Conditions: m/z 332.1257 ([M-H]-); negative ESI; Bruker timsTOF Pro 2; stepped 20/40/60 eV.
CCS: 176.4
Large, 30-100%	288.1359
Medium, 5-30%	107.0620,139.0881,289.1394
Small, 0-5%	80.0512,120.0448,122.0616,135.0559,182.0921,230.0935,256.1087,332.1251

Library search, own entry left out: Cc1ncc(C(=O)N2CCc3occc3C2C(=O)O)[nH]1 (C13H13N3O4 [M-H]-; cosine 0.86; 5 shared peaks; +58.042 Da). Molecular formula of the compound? C16H19N3O5. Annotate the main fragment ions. 288.1359 C15H18N3O3-; 256.1087 C14H14N3O2-; 139.0881 C7H11N2O-; 107.0620 C6H7N2-; 80.0512 C5H6N-. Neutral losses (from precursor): CO2 (carbon dioxide) to 288.1359. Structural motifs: carboxylic acid, amide, methoxy, furan, pyrazole. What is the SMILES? C1Cc2occc2C(C(=O)O)N1C(=O)c1cnn(CCOC)c1C.
